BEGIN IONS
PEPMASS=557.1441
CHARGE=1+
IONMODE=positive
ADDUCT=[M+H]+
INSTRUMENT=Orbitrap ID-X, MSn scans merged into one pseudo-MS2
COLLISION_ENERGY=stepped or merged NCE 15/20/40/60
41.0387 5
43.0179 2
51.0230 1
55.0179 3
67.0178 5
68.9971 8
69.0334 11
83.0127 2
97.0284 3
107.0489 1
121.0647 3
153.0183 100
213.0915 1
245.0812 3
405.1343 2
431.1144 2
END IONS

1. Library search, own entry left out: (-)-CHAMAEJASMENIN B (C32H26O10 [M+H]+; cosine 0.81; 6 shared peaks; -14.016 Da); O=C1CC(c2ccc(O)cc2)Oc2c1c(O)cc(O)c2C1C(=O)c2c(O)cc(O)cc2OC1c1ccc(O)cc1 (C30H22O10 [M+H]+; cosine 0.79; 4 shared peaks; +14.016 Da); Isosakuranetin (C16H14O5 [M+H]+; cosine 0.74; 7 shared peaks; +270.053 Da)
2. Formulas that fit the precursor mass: C31H24O10 (-0.2 ppm), C19H24F4N6O7S (+0.9 ppm), C21H25ClF4N4O7 (+3.7 ppm); 373 CHNOPSFCl formulas within 5 ppm
3. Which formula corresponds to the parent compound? C31H24O10
4. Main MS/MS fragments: 153.0183 C7H5O4+, 121.0647 C8H9O+, 97.0284 C5H5O2+, 67.0178 C4H3O+, 41.0387 C3H5+
5. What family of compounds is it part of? Biflavonoids and polyflavonoids
6. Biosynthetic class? Shikimates and Phenylpropanoids; Flavonoids; Flavanones
7. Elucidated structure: COc1ccc(C2Oc3cc(O)cc(O)c3C(=O)C2C2C(=O)c3c(O)cc(O)cc3OC2c2ccc(O)cc2)cc1
8. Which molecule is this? Sikokianin C
9. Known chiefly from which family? Thymelaeaceae
